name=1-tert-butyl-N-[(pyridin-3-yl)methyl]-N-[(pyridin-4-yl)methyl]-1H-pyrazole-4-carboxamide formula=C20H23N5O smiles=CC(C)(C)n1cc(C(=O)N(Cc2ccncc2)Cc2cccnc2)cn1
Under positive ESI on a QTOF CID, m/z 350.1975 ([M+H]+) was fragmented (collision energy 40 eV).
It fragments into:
- abundant: 107.0608 [C6H7N2+]
- less abundant: 95.0243 [C4H3N2O+], 134.0480, 151.0873 [C8H11N2O+], 198.1032 [C12H12N3+], 202.0853 [C10H10N4O+], 258.1484 [C14H18N4O+], 294.1348 [C16H16N5O+]
- low abundance: 79.0417 [C5H5N+], 80.0494 [C5H6N+], 92.0498 [C6H6N+], 94.0654 [C6H8N+], 106.0531 [C6H6N2+], 109.0526
CCS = 195.2
